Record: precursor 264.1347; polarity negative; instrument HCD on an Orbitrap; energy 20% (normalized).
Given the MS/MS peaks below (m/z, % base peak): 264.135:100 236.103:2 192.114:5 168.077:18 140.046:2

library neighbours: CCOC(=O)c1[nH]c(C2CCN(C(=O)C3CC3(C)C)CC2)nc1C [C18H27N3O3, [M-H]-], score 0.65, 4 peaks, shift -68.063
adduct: [M-H]-
neutral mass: 265.1426
formula: C13H19N3O3
groups: ester, amide, pyrazole
smiles: CCOC(=O)c1[nH]nc(NC(=O)C(C)C2CC2)c1C
